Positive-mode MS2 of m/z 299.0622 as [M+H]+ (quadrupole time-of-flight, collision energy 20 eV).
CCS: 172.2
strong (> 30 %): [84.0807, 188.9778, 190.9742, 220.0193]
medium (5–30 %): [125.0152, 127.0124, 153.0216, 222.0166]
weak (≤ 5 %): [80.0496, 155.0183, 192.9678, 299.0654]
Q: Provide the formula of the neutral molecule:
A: C13H15ClN2O2S
Q: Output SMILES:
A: Cc1ccc(Cl)c(S(=O)(=O)N(C)C2(C#N)CCC2)c1
